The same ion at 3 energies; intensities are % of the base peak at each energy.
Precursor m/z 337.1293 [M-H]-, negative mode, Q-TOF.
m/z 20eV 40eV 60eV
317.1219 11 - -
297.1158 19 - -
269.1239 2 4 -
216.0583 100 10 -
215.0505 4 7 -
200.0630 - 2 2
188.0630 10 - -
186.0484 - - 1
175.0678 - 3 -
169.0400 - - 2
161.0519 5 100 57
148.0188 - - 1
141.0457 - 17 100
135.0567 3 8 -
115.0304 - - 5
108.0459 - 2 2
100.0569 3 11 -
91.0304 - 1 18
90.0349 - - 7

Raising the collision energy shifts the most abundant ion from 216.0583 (C11H7FN3O-) to 141.0457 (C9H5N2-).
What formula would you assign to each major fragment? 317.1219 C16H15F2N4O-; 297.1158 C16H14FN4O-; 216.0583 C11H7FN3O-; 161.0519 C9H6FN2-; 141.0457 C9H5N2-; 100.0569 C5H7FN-; 91.0304 C5H3N2-
Identify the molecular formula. C16H17F3N4O
Enter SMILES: c1(F)cc(CNC(=O)N2CCCC2C(F)F)ccc1-n1ccnc1
Record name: (2S)-2-(difluoromethyl)-N-{[3-fluoro-4-(1H-imidazol-1-yl)phenyl]methyl}pyrrolidine-1-carboxamide
